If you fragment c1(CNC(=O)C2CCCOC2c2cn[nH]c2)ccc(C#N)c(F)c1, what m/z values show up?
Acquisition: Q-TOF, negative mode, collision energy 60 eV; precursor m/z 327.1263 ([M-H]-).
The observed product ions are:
STRONG: 106.0537 [C6H6N2-] | MEDIUM: 151.0872 [C8H11N2O-], 133.0775 [C8H9N2-], 120.0254 [C7H3FN-], 105.0454 [C6H5N2-]
Ion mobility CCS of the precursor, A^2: 184.0
